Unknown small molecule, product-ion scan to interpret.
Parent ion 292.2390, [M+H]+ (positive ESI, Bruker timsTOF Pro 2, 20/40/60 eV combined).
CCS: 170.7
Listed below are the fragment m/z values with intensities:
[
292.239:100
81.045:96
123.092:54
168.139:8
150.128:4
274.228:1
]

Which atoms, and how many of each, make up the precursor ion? C17H30N3O+. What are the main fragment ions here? 168.139 C10H18NO+; 123.092 C7H11N2+; 81.045 C4H5N2+. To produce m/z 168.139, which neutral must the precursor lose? C7H12N2. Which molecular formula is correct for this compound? C17H29N3O. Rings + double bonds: 5. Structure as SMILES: C1CCC(C2CCCCC2O)N1Cc1ccnn1C(C)C.
